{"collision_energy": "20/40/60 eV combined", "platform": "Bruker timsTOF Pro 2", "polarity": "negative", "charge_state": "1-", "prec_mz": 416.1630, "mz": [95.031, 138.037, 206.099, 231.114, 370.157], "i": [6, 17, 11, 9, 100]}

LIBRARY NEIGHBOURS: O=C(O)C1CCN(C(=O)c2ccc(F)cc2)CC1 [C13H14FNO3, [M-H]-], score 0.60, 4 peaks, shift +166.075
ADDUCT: [M+HCOO]-
FORMULA: C20H22FN3O3
GROUPS: amide; methoxy; benzene ring; pyridine; piperidine; aryl fluoride
SMILES: COc1ccc(CNC(=O)C2CCN(C(=O)c3ccc(F)cc3)CC2)cn1
NAME: 1-(4-fluorobenzoyl)-N-[(6-methoxypyridin-3-yl)methyl]piperidine-4-carboxamide
